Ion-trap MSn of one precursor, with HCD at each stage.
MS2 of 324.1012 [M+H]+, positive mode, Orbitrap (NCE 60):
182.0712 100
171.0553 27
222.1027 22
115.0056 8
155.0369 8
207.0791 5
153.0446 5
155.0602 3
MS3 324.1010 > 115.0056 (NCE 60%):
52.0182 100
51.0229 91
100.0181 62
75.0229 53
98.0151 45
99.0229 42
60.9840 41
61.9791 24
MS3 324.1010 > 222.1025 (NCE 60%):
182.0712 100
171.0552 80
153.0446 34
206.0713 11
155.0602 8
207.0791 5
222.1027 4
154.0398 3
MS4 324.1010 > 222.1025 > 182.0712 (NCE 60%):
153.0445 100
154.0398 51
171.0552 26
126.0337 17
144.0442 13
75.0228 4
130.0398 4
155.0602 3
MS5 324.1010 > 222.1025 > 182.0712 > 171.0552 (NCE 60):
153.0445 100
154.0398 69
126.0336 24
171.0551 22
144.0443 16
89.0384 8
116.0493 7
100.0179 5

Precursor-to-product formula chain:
C17H15ClN5+ -(C13H11N3)-> C4H4ClN2+
C17H15ClN5+ -(C3H3ClN2)-> C14H12N3+ -(C3H4)-> C11H8N3+
Formula: C17H14ClN5
Smiles: N#Cc1cc(N2CC(Cn3cc(Cl)cn3)C2)nc2ccccc12
